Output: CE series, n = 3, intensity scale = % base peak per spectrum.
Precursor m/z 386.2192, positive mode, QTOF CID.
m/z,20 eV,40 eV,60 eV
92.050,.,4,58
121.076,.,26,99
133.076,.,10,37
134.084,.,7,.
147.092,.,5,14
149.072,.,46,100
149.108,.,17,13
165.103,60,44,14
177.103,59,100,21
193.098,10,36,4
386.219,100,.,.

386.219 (C20H28N5O3+) is most intense at low collision energy but is overtaken by 149.072 (C8H9N2O+) at high collision energy.
ADDUCT: [M+H]+
FRAGMENTS: 193.098 C10H13N2O2+; 177.103 C10H13N2O+; 165.103 C9H13N2O+; 149.108 C9H13N2+; 149.072 C8H9N2O+; 147.092 C9H11N2+; 133.076 C8H9N2+; 121.076 C7H9N2+
FORMULA: C20H27N5O3
SMILES: CC1Cc2c(nn(C)c2C(=O)NCc2cccnc2N2CCOCC2)C(C)O1
